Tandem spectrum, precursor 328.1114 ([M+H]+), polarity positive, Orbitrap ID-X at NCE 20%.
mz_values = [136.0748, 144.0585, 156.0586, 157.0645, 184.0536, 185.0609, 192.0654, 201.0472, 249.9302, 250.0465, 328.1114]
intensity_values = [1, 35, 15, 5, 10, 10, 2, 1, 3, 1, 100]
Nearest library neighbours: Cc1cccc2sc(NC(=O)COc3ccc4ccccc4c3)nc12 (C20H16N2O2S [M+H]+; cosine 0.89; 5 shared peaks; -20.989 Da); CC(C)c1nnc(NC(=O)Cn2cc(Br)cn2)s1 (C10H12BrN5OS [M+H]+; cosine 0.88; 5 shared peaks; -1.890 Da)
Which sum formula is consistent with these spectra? C17H17N3O2S
Which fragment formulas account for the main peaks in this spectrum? 184.0536 C7H10N3OS+, 157.0645 C11H9O+, 156.0586 C6H10N3S+, 144.0585 C5H10N3S+
Unsaturation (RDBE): 11
Annotated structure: CC(C)c1nnc(NC(=O)COc2ccc3ccccc3c2)s1
